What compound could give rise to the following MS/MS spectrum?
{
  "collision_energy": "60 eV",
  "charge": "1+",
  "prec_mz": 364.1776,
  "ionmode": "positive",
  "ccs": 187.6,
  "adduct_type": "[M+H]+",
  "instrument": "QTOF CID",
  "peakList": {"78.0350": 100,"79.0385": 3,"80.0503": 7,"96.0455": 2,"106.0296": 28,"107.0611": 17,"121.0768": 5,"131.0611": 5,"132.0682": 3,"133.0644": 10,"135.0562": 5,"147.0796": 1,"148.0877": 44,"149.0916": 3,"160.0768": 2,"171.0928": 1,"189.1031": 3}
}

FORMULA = C20H21N5O2
SMILES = Cc1n[nH]c2cc(NC(=O)C3CCN(C(=O)c4ccccn4)CC3)ccc12
